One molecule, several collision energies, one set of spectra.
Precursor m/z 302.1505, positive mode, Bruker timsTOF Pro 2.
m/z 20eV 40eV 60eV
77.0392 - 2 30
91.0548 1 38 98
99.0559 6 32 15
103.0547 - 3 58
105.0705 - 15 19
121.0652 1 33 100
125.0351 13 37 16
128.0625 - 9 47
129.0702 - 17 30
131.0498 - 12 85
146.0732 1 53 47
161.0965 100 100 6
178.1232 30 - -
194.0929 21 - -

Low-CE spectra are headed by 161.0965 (C11H13O+); high-CE spectra are headed by 121.0652 (C8H9O+).
{"adduct": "[M+H]+", "fragments": "194.0929 C9H12N3O2+, 178.1232 C11H16NO+, 161.0965 C11H13O+, 146.0732 C8H8N3+, 131.0498 C9H7O+, 129.0702 C10H9+, 128.0625 C10H8+, 125.0351 C5H5N2O2+", "formula": "C16H19N3O3", "smiles": "COc1ccc(C2CCCN2C(=O)Nc2cc(C)on2)cc1", "name": "2-(4-methoxyphenyl)-N-(5-methyl-1,2-oxazol-3-yl)pyrrolidine-1-carboxamide"}
